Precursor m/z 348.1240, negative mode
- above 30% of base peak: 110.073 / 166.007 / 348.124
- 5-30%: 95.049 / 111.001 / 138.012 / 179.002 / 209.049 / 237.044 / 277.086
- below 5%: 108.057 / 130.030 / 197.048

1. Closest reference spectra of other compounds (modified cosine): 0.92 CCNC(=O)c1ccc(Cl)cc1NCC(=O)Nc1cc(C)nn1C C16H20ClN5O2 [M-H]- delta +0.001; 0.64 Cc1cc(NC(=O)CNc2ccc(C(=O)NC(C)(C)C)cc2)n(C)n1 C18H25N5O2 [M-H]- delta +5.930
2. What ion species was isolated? [M-H]-
3. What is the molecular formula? C16H20ClN5O2
4. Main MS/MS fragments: 237.044 C11H10ClN2O2-; 166.007 C8H5ClNO-; 110.073 C5H8N3-
5. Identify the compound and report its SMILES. CCNC(=O)c1cc(Cl)ccc1NCC(=O)Nc1cc(C)nn1C
6. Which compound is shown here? 5-chloro-2-({[(1,3-dimethyl-1H-pyrazol-5-yl)carbamoyl]methyl}amino)-N-ethylbenzamide
7. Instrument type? Bruker timsTOF Pro 2
8. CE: 20/40/60 eV combined
9. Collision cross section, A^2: 186.0
